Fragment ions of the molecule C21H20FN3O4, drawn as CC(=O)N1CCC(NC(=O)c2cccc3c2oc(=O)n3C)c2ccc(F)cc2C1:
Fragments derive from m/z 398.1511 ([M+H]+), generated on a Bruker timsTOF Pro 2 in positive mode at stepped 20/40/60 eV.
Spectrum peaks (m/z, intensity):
115.0552 (5), 133.0459 (2, C9H6F+), 135.0614 (45, C9H8F+), 147.0613 (6, C10H8F+), 148.0582 (3), 149.0640 (3, C9H8FN+), 162.0724 (13, C10H9FN+), 164.0881 (62, C10H11FN+), 176.0350 (6), 193.0617 (5), 206.0986 (100, C12H13FNO+), 398.1514 (5, C21H21FN3O4+)
Ion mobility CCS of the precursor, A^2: 186.0
